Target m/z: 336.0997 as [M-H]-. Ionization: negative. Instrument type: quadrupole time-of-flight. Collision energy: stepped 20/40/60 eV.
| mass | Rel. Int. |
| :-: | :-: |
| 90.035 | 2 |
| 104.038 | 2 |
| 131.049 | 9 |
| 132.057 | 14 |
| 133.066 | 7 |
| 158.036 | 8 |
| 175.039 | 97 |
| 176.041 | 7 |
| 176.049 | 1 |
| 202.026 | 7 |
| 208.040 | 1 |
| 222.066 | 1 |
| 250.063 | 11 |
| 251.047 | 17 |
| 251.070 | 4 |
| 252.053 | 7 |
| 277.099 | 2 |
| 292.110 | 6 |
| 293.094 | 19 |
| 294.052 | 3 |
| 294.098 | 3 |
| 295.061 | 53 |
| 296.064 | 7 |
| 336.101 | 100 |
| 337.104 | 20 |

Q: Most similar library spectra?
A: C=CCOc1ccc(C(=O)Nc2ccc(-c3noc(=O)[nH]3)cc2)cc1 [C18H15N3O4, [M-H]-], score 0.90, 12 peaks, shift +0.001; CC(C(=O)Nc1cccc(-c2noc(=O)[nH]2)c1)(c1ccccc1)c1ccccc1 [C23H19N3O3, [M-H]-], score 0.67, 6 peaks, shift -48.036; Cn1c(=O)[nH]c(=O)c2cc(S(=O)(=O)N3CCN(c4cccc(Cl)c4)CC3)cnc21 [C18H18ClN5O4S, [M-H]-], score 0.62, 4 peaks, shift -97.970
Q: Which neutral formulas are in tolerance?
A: C18H15N3O4 (+2.1 ppm), C9H20N7O3PS (-4.8 ppm), C13H15F4N3O3 (+6.0 ppm); 69 CHNOPSFCl formulas within 10 ppm
Q: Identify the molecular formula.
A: C18H15N3O4
Q: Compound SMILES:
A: C=CCOc1ccc(C(=O)Nc2cccc(-c3noc(=O)[nH]3)c2)cc1
